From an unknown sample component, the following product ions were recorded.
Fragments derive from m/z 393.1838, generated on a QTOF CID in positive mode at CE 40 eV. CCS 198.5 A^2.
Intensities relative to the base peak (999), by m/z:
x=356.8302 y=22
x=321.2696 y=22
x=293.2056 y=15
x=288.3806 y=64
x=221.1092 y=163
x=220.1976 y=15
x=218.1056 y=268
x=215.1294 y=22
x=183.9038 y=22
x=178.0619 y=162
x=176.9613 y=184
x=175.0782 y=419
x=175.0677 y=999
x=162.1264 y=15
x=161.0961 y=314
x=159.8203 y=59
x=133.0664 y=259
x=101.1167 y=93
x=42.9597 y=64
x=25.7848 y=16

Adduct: [M+H]+
Formula: C21H21FN6O
Smiles: Cc1nc2c(C#N)cnn2c(C)c1CCC(=O)N1CCN(C)c2cc(F)ccc21
